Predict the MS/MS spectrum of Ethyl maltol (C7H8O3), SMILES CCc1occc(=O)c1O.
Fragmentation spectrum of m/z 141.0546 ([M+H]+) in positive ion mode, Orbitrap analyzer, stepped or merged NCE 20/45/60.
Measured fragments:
55.0177	8%
56.0255	3%
69.0333	2%
71.0126	20%
97.0282	5%
98.0360	3%
126.0311	72%
141.0546	100%
